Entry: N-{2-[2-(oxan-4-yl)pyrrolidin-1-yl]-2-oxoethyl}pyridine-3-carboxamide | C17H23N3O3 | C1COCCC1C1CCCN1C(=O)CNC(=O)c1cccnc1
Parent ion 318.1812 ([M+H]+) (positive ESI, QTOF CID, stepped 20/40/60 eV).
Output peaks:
78.034 13 C5H4N+
79.042 7 C5H5N+
79.055 3 C6H7+
80.050 7 C5H6N+
93.070 5 C7H9+
95.086 4 C7H11+
106.029 37 C6H4NO+
107.060 7 C6H7N2+
108.045 5 C6H6NO+
109.102 2 C8H13+
117.045 6 C7H5N2+
121.101 3 C9H13+
135.056 74 C7H7N2O+
156.138 100 C9H18NO+
163.050 14 C8H7N2O2+
318.181 16 C17H24N3O3+
